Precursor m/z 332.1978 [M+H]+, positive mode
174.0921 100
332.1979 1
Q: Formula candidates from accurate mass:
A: C9H27FN7O3P (+2.5 ppm), C18H25N3O3 (+2.8 ppm), C15H29N3O3S (-7.4 ppm), C23H25NO (-9.3 ppm); 23 CHNOPSFCl formulas within 10 ppm
Q: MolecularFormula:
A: C18H25N3O3
Q: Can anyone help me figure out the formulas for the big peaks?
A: 174.0921 C11H12NO+
Q: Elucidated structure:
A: CC(=O)NCC1CN(Cc2ccc3c(c2)CCC(=O)N3C)CCO1
Q: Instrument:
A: Bruker timsTOF Pro 2
Q: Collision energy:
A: 20 eV
Q: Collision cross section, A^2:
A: 184.2
